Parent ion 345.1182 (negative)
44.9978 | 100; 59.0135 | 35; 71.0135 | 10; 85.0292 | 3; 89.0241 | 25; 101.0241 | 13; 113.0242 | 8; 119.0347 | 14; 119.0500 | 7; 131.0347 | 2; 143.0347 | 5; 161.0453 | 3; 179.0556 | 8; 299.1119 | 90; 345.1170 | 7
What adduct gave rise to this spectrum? [M+HCOO]-. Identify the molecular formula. C14H20O7. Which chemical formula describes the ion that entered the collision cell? C15H21O9-. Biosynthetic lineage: Shikimates and Phenylpropanoids; Phenylethanoids (C6-C2). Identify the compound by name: Salidroside. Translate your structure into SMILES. OCC1OC(OCCc2ccc(O)cc2)C(O)C(O)C1O. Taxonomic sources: Rhodiola rosea, Rhodiola sachalinensis, Rhodiola quadrifida, Rhodiola crenulata and 49 more. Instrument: Orbitrap ID-X. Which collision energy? merged NCE 15/20/60.
